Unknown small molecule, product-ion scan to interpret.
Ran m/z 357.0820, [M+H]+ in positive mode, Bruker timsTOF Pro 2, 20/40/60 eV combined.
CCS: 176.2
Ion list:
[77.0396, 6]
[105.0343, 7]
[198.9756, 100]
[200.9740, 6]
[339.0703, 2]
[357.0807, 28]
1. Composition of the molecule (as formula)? C15H21BrN2O3
2. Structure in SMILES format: COc1ccc(CN2CCCC(O)(CC(N)=O)C2)cc1Br
